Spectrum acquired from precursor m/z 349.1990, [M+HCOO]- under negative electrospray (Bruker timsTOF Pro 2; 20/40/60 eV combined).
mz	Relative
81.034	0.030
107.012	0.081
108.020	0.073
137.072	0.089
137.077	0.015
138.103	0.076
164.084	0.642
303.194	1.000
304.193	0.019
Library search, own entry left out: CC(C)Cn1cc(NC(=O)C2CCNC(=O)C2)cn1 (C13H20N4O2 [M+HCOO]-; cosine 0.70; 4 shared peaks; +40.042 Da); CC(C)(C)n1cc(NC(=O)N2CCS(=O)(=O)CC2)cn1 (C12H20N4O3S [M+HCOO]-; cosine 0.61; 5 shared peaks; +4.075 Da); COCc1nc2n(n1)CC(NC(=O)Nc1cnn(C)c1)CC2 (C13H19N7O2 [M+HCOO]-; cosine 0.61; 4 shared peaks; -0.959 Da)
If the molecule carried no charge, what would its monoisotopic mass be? 304.2012
Neutral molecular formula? C15H24N6O
Assign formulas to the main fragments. 303.194 C15H23N6O-; 164.084 C8H10N3O-; 138.103 C7H12N3-; 137.072 C7H9N2O-; 108.020 C4H2N3O-
What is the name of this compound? 1,3-bis[1-(2-methylpropyl)-1H-pyrazol-4-yl]urea
Structure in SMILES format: CC(C)Cn1cc(NC(=O)Nc2cnn(CC(C)C)c2)cn1
